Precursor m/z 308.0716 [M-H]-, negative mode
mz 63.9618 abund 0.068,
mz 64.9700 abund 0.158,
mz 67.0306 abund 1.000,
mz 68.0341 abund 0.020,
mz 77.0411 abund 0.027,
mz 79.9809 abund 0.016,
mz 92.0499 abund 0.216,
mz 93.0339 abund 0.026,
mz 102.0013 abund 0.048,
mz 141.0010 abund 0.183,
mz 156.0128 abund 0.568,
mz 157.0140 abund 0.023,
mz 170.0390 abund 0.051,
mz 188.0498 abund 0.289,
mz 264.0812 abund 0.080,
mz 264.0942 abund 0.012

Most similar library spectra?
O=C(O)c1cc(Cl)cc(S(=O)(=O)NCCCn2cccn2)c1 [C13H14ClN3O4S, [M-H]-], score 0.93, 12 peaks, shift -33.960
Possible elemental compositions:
C7H14F3N3O7 (+1.6 ppm), C13H15N3O4S (+1.8 ppm), C12H17ClFNO5 (+3.1 ppm), C11H20NO5PS (-3.6 ppm), C10H13F2N3O6 (+5.3 ppm); 56 CHNOPSFCl formulas within 10 ppm
Formula:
C13H15N3O4S
Precursor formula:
C13H14N3O4S-
Determine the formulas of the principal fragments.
188.0498 C6H10N3O2S-, 156.0128 C6H6NO2S-, 67.0306 C3H3N2-
Functional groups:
carboxylic acid, sulfonamide, benzene ring, pyrazole
Canonical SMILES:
O=C(O)c1cccc(S(=O)(=O)NCCCn2cccn2)c1
Compound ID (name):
3-{[3-(1H-pyrazol-1-yl)propyl]sulfamoyl}benzoic acid
Which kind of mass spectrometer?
Bruker timsTOF Pro 2
Collision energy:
40 eV
Collision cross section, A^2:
165.8
